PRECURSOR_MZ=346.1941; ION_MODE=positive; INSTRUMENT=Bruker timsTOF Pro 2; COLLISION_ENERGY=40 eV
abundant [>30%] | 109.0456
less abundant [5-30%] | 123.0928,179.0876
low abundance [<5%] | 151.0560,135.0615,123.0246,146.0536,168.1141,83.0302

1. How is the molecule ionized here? [M+H]+
2. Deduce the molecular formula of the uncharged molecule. C19H24FN3O2
3. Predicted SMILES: c1c(C)nn(C(C)C(=O)NC(c2ccc(F)cc2)C2CCCO2)c1C
